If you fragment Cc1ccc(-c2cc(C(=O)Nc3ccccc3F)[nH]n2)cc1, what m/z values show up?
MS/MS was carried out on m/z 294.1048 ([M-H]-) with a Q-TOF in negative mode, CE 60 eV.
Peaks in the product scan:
182.072 100 C11H8N3-
102.036 48
155.049 34
154.065 18
129.046 14
157.040 7
110.041 6 C6H5FN-
157.076 6 C10H9N2-
